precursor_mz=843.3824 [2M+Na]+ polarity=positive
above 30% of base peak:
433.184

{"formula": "C22H26N4O4", "rdbe": "12", "instrument": "Bruker timsTOF Pro 2", "collision_energy": "stepped 20/40/60 eV", "ccs": "269.6"}
